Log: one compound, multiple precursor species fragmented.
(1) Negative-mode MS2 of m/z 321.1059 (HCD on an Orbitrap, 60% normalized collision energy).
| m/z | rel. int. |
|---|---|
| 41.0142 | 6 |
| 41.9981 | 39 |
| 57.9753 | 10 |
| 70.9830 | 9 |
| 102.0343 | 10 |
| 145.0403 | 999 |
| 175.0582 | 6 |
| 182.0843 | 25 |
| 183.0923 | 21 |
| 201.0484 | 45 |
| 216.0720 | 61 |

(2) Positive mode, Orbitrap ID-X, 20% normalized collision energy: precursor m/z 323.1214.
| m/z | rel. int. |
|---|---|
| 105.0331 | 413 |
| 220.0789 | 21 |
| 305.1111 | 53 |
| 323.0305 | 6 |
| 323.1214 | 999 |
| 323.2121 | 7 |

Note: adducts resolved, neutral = 322.1132 from 321.1059 as [M-H]-, 322.1141 from 323.1214 as [M+H]+.
- Formula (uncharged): C19H18N2OS
- Major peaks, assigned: from the [M-H]- precursor, 216.0720 C12H12N2S-; 201.0484 C11H9N2S-; 41.9981 CNO-
- Predicted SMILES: Cc1cc(C)c(-c2csc(NC(=O)c3ccccc3)n2)c(C)c1
- Name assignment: INH6
